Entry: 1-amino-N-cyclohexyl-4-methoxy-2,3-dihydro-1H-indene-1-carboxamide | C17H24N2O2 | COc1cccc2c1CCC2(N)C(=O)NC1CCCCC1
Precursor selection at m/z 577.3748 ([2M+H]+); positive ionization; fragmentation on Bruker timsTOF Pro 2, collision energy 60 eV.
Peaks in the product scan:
<pre>
98.0973 / 14 = C6H12N+
145.0658 / 21 = C10H9O+
147.0813 / 48 = C10H11O+
162.0924 / 20 = C10H12NO+
173.0598 / 24 = C11H9O2+
190.0873 / 56 = C11H12NO2+
244.1700 / 28 = C16H22NO+
272.1652 / 100 = C17H22NO2+
</pre>
CCS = 246.3
